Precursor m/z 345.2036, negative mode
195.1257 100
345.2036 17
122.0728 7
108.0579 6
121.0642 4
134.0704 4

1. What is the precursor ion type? [M-H]-
2. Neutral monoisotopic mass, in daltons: 346.2117
3. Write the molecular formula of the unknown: C17H26N6O2
4. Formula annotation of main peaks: 195.1257 C9H15N4O-; 134.0704 C7H8N3-; 122.0728 C6H8N3-; 108.0579 C5H6N3-
5. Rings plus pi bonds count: 8
6. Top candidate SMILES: N(C)(CC1OCCC1c1nc(C)n[nH]1)C(=O)Cc1c(C)nn(C)c1C
7. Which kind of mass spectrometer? Bruker timsTOF Pro 2
8. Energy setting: 20/40/60 eV combined
9. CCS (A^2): 191.8
